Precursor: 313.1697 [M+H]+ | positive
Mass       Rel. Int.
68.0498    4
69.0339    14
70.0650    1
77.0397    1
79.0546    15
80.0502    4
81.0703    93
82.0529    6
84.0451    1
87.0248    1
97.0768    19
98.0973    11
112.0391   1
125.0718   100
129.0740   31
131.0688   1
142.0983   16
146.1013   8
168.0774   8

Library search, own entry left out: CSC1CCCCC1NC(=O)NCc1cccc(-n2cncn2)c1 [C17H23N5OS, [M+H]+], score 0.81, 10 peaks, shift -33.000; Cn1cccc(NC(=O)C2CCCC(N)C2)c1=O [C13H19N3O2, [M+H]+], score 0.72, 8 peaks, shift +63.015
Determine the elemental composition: C14H24N4O2S
Formula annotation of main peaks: 142.0983 C6H12N3O+, 129.0740 C7H13S+, 125.0718 C6H9N2O+, 98.0973 C6H12N+, 97.0768 C5H9N2+, 81.0703 C6H9+, 79.0546 C6H7+, 69.0339 C4H5O+
Please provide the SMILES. CSC1CCCCC1NC(=O)NCCCc1nc(C)no1
MS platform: Bruker timsTOF Pro 2
CE: 40 eV
CCS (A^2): 176.4
